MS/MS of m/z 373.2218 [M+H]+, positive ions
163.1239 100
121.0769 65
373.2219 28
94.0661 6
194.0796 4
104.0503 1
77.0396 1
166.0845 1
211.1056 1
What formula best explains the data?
C18H27F3N4O
Peak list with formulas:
194.0796 C8H11F3NO+
Functional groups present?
amide, tertiary amine, piperidine, pyrazole, trifluoromethyl
Best-matching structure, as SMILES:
CC(C)n1cc2c(n1)C(NC(=O)C1CCN(CC(F)(F)F)CC1)CCC2
Name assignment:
N-[2-(propan-2-yl)-4,5,6,7-tetrahydro-2H-indazol-7-yl]-1-(2,2,2-trifluoroethyl)piperidine-4-carboxamide
MS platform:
Bruker timsTOF Pro 2
CE:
stepped 20/40/60 eV
